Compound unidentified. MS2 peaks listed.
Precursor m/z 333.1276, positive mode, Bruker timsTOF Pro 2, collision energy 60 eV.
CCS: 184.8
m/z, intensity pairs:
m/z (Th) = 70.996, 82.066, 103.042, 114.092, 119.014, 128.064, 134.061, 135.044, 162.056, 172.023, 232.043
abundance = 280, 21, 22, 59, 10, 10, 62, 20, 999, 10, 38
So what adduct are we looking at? [M+H]+. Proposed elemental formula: C17H20N2O3S. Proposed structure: COC(=O)c1ccc(-c2nc(CN3CCC(O)CC3)cs2)cc1.
